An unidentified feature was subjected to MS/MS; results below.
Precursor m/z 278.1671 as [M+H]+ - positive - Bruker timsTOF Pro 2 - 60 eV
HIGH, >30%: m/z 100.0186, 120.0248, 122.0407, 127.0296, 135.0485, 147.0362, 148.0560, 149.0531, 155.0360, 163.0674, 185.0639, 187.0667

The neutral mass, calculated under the [M+H]+ assumption, is 278.1671 - 1.0073 = 277.1598 Da.
Mass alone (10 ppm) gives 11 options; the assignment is C15H20FN3O, error +2.8 ppm, RDBE 7.
Diagnostic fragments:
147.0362 C8H4FN2+, loss of C7H17NO
135.0485 C8H6FN+, loss of C7H15N2O
127.0296 C8H3N2+, loss of C7H18FNO
120.0248 C7H3FN+, loss of C8H18N2O
100.0186 C7H2N+, loss of C8H19FN2O
The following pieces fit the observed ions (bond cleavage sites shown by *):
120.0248 *c1cccc(F)c1C#N
100.0186 *c1cccc(*)c1C#N
Pretty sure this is CC(O)CN1CCN(c2cccc(F)c2C#N)CC1C - formula checks out as C15H20FN3O.
